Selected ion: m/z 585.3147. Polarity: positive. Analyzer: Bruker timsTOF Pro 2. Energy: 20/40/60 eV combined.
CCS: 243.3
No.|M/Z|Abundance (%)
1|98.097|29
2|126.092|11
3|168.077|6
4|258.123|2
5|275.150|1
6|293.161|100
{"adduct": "[2M+H]+", "formula": "C14H20N4O3", "fragments": "293.161 C14H21N4O3+; 126.092 C7H12NO+; 98.097 C6H12N+", "smiles": "COc1ncc(NC(=O)C2(C)CCCNC2)cc1C(N)=O"}
